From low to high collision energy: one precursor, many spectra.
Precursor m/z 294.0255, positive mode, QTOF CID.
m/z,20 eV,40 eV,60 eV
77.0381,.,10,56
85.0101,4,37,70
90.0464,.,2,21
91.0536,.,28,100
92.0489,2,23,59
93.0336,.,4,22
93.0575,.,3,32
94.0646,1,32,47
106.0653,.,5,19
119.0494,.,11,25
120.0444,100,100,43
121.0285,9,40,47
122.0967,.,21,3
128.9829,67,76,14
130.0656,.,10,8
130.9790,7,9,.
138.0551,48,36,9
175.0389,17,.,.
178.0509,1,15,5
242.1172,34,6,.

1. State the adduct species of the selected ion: [M+H]+
2. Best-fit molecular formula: C13H11NO3S2
3. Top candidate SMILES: O=C(CSc1cccs1)Nc1ccc(C(=O)O)cc1
